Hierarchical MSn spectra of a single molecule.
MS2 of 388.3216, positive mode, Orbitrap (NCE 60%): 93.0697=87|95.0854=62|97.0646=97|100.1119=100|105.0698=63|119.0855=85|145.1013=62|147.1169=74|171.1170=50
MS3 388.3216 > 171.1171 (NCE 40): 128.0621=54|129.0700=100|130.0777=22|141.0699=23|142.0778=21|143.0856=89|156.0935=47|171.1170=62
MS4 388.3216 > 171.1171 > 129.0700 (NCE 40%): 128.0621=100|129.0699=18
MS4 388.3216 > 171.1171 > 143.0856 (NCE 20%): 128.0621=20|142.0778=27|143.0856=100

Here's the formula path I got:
C25H42NO2+ -(C12H27NO2)-> C13H15+ -(C3H6)-> C10H9+
C25H42NO2+ -(C12H27NO2)-> C13H15+ -(C2H4)-> C11H11+
Q: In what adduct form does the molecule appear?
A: [M+H]+
Q: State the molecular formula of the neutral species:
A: C25H41NO2
Q: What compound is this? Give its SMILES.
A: CCN(CC)CCOC1CCC2(C)C(=CCC3C4CCC(=O)C4(C)CCC32)C1
